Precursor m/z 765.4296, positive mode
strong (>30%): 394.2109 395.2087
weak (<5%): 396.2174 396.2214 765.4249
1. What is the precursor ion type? [2M+Na]+
2. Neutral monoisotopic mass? 371.2209
3. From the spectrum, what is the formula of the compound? C21H29N3O3
4. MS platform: Bruker timsTOF Pro 2
5. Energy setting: 20 eV
6. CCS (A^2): 278.5
